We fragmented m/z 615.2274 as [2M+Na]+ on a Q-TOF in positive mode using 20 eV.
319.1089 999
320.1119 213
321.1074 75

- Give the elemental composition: C14H20N2O3S
- How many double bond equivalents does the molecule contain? 6
